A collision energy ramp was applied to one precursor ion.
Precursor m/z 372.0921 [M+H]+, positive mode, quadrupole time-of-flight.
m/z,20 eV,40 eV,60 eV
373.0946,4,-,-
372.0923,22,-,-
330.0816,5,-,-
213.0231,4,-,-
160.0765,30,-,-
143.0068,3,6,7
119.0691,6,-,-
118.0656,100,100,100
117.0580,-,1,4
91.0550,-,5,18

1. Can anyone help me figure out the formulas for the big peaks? 118.0656 C8H8N+
2. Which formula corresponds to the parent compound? C19H15ClFN3O2
3. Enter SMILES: CC(=O)N1c2ccccc2CC1c1nc(Cc2ccc(F)cc2Cl)no1
